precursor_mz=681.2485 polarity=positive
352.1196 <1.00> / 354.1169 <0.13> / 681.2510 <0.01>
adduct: [2M+Na]+
formula: C18H20ClN3O
instrument: Bruker timsTOF Pro 2
collision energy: stepped 20/40/60 eV
ccs: 251.8
